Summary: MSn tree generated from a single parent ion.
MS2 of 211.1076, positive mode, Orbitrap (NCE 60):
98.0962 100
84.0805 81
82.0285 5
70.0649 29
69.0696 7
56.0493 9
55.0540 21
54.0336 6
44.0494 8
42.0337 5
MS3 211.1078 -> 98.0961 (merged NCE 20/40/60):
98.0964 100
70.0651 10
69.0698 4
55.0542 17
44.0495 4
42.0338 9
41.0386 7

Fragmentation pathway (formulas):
C10H15N2O3+ -(C4H3NO3)-> C6H12N+
{"adduct": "[M+H]+", "formula": "C10H14N2O3", "smiles": "O=C(O)c1cc(CN2CCCCC2)on1"}
